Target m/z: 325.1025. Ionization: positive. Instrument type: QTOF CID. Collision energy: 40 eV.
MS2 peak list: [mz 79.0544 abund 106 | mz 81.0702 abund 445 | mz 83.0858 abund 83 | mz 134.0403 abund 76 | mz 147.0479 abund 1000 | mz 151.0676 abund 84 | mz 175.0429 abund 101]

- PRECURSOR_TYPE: [M+H]+
- Which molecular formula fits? C15H17FN2O3S
- Structure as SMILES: Cc1ccc(F)cc1-c1noc(CC2CCCS(=O)(=O)C2)n1
